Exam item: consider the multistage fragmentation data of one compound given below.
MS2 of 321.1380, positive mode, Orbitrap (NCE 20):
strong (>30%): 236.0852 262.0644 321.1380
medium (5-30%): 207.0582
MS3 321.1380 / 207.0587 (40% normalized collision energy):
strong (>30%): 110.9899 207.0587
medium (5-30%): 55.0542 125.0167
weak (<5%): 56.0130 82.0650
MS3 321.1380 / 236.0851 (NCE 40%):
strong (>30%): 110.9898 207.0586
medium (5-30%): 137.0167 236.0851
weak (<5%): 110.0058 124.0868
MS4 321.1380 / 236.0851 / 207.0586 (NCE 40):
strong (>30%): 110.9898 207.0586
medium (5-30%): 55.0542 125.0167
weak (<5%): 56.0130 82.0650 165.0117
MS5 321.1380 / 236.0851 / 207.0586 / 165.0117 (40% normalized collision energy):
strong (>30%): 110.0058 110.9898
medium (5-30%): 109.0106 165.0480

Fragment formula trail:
C15H21N4O2S+, minus C5H10N2O gives C10H11N2OS+
C15H21N4O2S+, minus C4H7NO gives C11H14N3OS+, minus CH3N gives C10H11N2OS+, minus C3H6 gives C7H5N2OS+
Adduct: [M+H]+
Formula: C15H20N4O2S
Smiles: CC(C)NC(=O)N1CCCC(c2nnc(-c3cccs3)o2)C1
